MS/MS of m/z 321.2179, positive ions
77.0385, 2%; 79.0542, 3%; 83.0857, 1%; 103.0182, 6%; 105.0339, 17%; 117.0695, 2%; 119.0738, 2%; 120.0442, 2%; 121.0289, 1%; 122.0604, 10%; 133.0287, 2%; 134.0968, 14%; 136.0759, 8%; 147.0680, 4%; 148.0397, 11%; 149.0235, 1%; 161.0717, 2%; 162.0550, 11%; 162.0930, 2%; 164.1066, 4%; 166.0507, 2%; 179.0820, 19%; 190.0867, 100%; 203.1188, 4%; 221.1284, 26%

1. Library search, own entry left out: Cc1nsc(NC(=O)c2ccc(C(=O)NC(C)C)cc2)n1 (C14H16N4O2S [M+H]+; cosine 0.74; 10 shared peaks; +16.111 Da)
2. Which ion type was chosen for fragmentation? [M+H]+
3. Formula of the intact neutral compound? C18H28N2O3
4. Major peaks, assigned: 221.1284 C12H17N2O2+; 190.0867 C11H12NO2+; 179.0820 C9H11N2O2+; 134.0968 C9H12N+; 105.0339 C7H5O+
5. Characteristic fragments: 105.0339 = benzoyl
6. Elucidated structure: CC(C)NC(=O)c1ccc(C(=O)N(C)C(CO)C(C)(C)C)cc1
7. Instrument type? Bruker timsTOF Pro 2
8. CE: 40 eV
9. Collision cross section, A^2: 187.4
